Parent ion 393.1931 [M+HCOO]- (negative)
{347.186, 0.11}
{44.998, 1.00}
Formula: C21H24N4O
Groups: urea, benzene ring, piperidine, imidazole
Smiles: c1(CNC(=O)N2CCCCC2c2nc3ccccc3n2C)ccccc1
Instrument: Orbitrap ID-X
Collision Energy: 20% (normalized)
